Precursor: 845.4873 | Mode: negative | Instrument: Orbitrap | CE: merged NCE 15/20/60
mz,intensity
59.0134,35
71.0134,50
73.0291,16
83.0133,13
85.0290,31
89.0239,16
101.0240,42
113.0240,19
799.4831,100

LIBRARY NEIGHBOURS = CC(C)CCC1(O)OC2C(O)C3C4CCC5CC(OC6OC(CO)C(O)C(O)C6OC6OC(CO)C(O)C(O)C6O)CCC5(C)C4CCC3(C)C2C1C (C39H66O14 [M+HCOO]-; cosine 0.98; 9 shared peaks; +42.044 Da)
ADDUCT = [M+HCOO]-
FORMULA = C42H72O14
PRECURSOR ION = C43H73O16-
DIAGNOSTIC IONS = 113.0240 = hexuronic-acid or hexose ring fragment; 59.0134 = acetate or sugar cross-ring ion
NAME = Mogroside IIe
SMILES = CC(CCC(OC1OC(CO)C(O)C(O)C1O)C(C)(C)O)C1CCC2(C)C3CC=C4C(CCC(OC5OC(CO)C(O)C(O)C5O)C4(C)C)C3(C)C(O)CC12C
